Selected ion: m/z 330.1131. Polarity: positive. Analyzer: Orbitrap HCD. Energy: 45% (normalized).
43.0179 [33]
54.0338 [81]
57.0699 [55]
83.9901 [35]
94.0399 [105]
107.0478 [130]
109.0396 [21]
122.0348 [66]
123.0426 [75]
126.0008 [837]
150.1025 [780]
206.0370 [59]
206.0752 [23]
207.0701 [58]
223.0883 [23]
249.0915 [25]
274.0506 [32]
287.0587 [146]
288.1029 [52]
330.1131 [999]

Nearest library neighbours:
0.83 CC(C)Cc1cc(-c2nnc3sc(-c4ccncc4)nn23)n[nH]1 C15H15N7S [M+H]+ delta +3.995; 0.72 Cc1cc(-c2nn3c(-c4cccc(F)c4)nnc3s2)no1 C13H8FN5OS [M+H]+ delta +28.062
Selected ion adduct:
[M+H]+
Mass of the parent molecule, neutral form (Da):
329.1059
Possible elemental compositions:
C14H15N7OS (-0.2 ppm), C10H17F6NO4 (-1.1 ppm), C12H24ClNO5S (-1.7 ppm), C13H16F5NO3 (+2.4 ppm), C13H19F4NO2S (-4.4 ppm); 29 CHNOPSFCl formulas within 5 ppm
Give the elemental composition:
C14H15N7OS
Signature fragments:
57.0699 = butyl cation
What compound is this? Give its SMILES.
Cc1cc(-c2nn3c(-c4cc(CC(C)C)[nH]n4)nnc3s2)no1
